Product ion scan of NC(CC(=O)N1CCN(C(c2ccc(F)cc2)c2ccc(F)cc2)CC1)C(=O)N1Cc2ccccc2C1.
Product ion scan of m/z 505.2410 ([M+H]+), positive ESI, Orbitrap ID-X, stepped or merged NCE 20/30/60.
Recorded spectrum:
183.0606 | 26
200.0708 | 3
201.0514 | 5
203.0668 | 100
217.0977 | 3
